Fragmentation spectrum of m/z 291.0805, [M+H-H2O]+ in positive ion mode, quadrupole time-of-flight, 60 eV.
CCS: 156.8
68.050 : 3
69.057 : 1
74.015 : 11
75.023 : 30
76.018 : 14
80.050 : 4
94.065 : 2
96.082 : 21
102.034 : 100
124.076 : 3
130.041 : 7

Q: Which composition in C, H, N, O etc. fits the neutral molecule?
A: C14H16N2O4S
Q: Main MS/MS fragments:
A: 102.034 C7H4N+; 96.082 C6H10N+; 75.023 C6H3+
Q: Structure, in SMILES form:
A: N#Cc1ccccc1S(=O)(=O)N1CCCC1CCC(=O)O
